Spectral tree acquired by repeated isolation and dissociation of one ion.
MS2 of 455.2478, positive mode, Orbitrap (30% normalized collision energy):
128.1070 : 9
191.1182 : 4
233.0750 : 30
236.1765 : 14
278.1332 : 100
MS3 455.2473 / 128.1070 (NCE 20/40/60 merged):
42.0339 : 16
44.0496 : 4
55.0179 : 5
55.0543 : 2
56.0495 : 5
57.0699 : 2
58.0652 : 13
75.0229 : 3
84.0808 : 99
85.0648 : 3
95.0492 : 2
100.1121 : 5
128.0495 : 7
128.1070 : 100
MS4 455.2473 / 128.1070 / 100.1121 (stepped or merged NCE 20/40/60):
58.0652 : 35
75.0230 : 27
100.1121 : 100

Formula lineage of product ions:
C25H35N4O2S+, minus C18H21N3OS gives C7H14NO+, minus CO gives C6H14N+
{"adduct": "[M+H]+", "formula": "C25H34N4O2S", "name": "Tenovin-6", "smiles": "CN(C)CCCCC(=O)Nc1ccc(NC(=S)NC(=O)c2ccc(C(C)(C)C)cc2)cc1"}
